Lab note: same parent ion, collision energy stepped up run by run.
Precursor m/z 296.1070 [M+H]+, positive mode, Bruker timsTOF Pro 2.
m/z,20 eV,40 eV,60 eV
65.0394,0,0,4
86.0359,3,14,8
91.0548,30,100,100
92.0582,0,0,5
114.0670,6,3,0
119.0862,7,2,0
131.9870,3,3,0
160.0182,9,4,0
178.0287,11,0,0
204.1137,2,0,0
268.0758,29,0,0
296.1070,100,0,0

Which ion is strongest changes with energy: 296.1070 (C13H18N3O3S+) at the low end, 91.0548 (C7H7+) at the high end.
Fragments: 268.0758 C11H14N3O3S+, 91.0548 C7H7+, 86.0359 C2H4N3O+
Formula: C13H17N3O3S
Smiles: CCn1c(O)nnc1S(=O)(=O)CCCc1ccccc1
